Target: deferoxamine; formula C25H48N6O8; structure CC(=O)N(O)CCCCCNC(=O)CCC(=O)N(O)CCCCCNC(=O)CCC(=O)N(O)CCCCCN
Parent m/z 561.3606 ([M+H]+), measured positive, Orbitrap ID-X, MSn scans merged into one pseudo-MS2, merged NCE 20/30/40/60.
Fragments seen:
43.0178; 24 "C2H3O+"
46.0287; 14 "CH4NO+"
69.0697; 32 "C5H9+"
72.0443; 16 "C3H6NO+"
84.0442; 17 "C4H6NO+"
84.0806; 44 "C5H10N+"
85.0884; 12 "C5H11N+"
100.0391; 46 "C4H6NO2+"
102.0911; 70 "C5H12NO+"
144.1018; 63 "C7H14NO2+"
154.0861; 13 "C8H12NO2+"
165.1021; 14 "C9H13N2O+"
201.1232; 86 "C9H17N2O3+"
243.1337; 100 "C11H19N2O4+"
319.2339; 32 "C14H31N4O4+"
561.3600; 13 "C25H49N6O8+"
